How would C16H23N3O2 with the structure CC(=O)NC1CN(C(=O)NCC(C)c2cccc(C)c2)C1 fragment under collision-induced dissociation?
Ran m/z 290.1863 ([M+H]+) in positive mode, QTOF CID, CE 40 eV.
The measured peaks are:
strong (>30%): 105.0707 115.0871 141.0665
medium (5-30%): 74.0612 97.0764 98.0613 99.0559
weak (<5%): 73.0779 100.0398 133.1004
Collision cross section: 168.3
